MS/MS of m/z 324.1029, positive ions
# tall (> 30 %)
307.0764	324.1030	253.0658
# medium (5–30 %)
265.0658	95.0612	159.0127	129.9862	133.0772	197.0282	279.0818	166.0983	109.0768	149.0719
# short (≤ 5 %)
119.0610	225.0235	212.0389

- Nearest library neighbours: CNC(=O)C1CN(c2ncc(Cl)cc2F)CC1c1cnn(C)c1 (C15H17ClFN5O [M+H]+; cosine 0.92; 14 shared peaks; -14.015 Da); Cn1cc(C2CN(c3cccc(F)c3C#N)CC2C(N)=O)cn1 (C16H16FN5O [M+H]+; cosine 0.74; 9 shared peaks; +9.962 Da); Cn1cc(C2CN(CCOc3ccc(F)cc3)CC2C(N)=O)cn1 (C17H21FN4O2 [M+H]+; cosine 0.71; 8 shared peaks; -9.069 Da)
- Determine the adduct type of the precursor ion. [M+H]+
- Deduce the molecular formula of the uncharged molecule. C14H15ClFN5O
- Precursor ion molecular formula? C14H16ClFN5O+
- Write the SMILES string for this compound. Cn1cc(C2CN(c3ncc(Cl)cc3F)CC2C(N)=O)cn1
- Instrument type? Bruker timsTOF Pro 2
- Collision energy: 20/40/60 eV combined
- Collision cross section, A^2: 171.2
